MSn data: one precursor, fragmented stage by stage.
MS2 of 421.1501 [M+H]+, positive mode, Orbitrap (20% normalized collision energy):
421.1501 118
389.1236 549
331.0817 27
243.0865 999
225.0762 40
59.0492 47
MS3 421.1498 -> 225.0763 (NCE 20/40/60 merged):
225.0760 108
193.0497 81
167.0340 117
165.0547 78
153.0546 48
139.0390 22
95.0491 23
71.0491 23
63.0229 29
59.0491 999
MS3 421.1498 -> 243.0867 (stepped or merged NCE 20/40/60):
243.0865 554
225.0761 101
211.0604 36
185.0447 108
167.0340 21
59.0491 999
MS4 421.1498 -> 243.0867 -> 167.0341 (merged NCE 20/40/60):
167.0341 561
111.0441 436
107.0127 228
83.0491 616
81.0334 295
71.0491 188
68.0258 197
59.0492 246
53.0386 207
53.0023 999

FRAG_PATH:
C21H25O9+ -(C10H12O4)-> C11H13O5+
Formula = C21H24O9
Smiles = COC(=O)c1cc(OC)cc(OC)c1C(=O)c1coc(CC(C)OC)c(OC)c1=O
Name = methyl 3,5-dimethoxy-2-[5-methoxy-6-(2-methoxypropyl)-4-oxopyran-3-carbonyl]benzoate
